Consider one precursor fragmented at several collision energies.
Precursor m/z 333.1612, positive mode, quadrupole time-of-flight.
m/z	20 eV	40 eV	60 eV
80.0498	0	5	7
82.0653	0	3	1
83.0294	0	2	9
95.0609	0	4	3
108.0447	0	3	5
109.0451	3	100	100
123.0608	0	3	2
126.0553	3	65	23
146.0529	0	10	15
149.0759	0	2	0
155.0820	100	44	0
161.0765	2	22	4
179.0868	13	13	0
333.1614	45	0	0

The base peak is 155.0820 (C7H11N2O2+) when the collision energy is low and 109.0451 (C7H6F+) when it is high.
Question: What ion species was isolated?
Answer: [M+H]+
Question: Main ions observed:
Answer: 179.0868 C11H12FO+; 161.0765 C11H10F+; 155.0820 C7H11N2O2+; 146.0529 C10H7F+; 126.0553 C6H8NO2+; 109.0451 C7H6F+
Question: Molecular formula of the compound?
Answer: C18H21FN2O3
Question: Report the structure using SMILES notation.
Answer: CC(CC(=O)N1CC(c2cc(CO)on2)C1)Cc1cccc(F)c1
